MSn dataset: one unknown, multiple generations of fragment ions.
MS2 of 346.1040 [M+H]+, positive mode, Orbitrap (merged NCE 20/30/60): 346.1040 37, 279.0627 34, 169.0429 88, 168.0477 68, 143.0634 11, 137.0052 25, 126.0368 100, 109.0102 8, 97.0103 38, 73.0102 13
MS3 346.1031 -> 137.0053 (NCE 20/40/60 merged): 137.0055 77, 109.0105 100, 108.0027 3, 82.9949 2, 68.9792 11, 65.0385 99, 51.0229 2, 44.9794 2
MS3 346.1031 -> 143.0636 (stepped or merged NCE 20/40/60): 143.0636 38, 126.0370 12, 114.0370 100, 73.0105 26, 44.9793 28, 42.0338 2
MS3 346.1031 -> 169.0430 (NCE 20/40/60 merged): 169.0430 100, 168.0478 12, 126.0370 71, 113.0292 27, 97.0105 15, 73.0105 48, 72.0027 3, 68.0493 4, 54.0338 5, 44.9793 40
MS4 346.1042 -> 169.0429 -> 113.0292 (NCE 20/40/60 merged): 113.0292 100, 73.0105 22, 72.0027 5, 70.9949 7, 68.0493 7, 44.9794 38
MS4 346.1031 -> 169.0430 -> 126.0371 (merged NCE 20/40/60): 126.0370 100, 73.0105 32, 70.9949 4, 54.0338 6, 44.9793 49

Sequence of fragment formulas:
C17H20N3OS2+ -(C10H15N3S)-> C7H5OS+
C17H20N3OS2+ -(C11H9NOS)-> C6H11N2S+
C17H20N3OS2+ -(C10H11NS)-> C7H9N2OS+ -(C2H2NO)-> C5H7NS+
C17H20N3OS2+ -(C10H11NS)-> C7H9N2OS+ -(CHNO)-> C6H8NS+
Formula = C17H19N3OS2
Name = EiM08-39271
Smiles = Cc1csc(CCNC(=O)CC(c2ccsc2)n2cccc2)n1
